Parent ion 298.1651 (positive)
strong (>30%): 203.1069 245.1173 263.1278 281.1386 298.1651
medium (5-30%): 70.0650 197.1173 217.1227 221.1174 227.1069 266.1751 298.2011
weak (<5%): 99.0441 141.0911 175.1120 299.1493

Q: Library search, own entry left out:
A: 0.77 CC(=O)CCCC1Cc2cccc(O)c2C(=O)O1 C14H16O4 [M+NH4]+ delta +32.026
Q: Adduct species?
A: [M+NH4]+
Q: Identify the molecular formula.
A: C15H20O5
Q: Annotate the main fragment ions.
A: 281.1386 C15H21O5+; 263.1278 C15H19O4+; 245.1173 C15H17O3+; 203.1069 C13H15O2+; 197.1173 C11H17O3+
Q: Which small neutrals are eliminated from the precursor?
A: H3N (ammonia from the adduct) to 281.1386
Q: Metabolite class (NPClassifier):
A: Terpenoids; Sesquiterpenoids
Q: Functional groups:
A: lactone; alcohol
Q: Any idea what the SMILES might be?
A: C=C1C(=O)OC2C1CCC(C)C1(CCC(=O)O1)C2(C)O
Q: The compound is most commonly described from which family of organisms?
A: Asteraceae
Q: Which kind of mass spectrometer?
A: Orbitrap ID-X
Q: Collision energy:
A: NCE 15
